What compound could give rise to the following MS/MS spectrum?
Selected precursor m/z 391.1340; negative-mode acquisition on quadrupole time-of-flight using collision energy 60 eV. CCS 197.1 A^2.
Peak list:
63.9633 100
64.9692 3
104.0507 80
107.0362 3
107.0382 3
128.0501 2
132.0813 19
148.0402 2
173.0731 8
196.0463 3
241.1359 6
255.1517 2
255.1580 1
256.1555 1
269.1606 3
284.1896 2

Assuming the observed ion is [M-H]-, M is 391.1340 + 1.0073 = 392.1413 Da.
Formula: C19H24N2O5S, +1.7 ppm, RDBE 9 (one of 142 candidates at 10 ppm).
Given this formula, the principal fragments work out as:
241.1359 C15H17N2O-, loss of C4H6O4S
173.0731 C10H9N2O-, loss of C9H14O4S
132.0813 C9H10N-, loss of C10H13NO5S
104.0507 C7H6N-, loss of C12H17NO5S
63.9633 O2S-, loss of C19H23N2O3
Thus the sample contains 1-[4-(1,1-dioxo-1lambda6,2-thiazolidin-2-yl)benzoyl]-octahydro-1H-indole-2-carboxylic acid (C19H24N2O5S), drawn as O=C(O)C1CC2CCCCC2N1C(=O)c1ccc(N2CCCS2(=O)=O)cc1.
